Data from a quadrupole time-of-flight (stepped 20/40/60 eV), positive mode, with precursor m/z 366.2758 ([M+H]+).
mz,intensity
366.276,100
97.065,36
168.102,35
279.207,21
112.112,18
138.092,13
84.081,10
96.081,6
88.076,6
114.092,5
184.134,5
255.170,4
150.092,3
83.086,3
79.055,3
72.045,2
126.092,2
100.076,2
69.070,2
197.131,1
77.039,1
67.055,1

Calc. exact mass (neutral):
365.2678
Fragment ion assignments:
279.207 C16H27N2O2+; 168.102 C9H14NO2+; 138.092 C8H12NO+; 112.112 C7H14N+; 97.065 C6H9O+; 96.081 C6H10N+; 88.076 C4H10NO+; 84.081 C5H10N+
What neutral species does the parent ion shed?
C4H9NO (morpholine) to 279.207
Based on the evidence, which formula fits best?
C20H35N3O3
What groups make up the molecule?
amide; tertiary amine; morpholine
Translate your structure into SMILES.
O=C(NCC1(N2CCOCC2)CCOCC1)C1CN(C2CCCCC2)C1
